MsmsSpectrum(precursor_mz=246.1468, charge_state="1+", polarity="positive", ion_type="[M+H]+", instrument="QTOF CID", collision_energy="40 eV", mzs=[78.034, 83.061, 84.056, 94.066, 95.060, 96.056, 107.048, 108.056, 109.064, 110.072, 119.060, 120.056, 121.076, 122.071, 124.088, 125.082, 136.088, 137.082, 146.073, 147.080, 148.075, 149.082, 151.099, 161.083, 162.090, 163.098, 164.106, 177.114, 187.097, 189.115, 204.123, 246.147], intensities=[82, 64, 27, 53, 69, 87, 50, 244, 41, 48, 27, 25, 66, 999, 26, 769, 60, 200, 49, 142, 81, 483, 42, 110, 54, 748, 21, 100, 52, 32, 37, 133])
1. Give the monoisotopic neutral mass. 245.1389
2. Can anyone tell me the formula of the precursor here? C11H16N7+
3. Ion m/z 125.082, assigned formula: C5H9N4+
4. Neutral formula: C11H15N7
5. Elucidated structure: Cc1cc(NC2CCc3ncnn3C2)nc(N)n1
